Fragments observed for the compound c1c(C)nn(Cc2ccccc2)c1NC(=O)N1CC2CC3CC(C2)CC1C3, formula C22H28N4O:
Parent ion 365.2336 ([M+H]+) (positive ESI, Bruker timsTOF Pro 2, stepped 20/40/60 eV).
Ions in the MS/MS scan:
dominant, above 30% of base peak: [91.055 214.098 365.236]
intermediate, 5-30%: [135.117 152.144 178.123]
minor, below 5%: [79.055 93.070 107.086 150.129]
